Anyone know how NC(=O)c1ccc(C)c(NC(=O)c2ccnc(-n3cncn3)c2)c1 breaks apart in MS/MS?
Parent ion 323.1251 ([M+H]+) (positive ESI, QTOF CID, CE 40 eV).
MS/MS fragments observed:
mz 145.0512 intens 10 <C7H5N4+> / mz 173.0458 intens 27 <C8H5N4O+> / mz 181.0761 intens 13 <C12H9N2+> / mz 196.0872 intens 15 <C12H10N3+> / mz 206.0725 intens 10 <C13H8N3+> / mz 208.0891 intens 15 <C13H10N3+> / mz 209.0719 intens 34 <C13H9N2O+> / mz 223.0987 intens 8 / mz 224.0831 intens 15 <C13H10N3O+> / mz 233.0815 intens 7 / mz 234.0667 intens 24 <C14H8N3O+> / mz 251.0932 intens 52 / mz 278.1028 intens 7 <C15H12N5O+> / mz 306.0997 intens 100 <C16H12N5O2+>
CCS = 143.4
